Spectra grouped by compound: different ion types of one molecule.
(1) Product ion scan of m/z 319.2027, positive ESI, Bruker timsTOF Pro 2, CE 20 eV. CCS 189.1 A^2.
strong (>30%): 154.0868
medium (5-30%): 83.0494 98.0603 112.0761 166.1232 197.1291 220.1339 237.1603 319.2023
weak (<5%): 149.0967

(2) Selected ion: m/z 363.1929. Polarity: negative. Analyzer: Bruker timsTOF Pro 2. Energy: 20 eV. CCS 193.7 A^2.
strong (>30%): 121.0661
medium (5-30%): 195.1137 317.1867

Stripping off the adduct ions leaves 318.1954 from 319.2027 as [M+H]+, 318.1947 from 363.1929 as [M+HCOO]-.
So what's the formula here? C18H26N2O3. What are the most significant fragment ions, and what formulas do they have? from the [M+H]+ precursor, 237.1603 C13H21N2O2+, 197.1291 C10H17N2O2+, 154.0868 C8H12NO2+, 98.0603 C5H8NO+, 83.0494 C5H7O+. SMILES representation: Cc1cc(C)cc(OCCNC(=O)CCNC(=O)C2CC2C)c1.
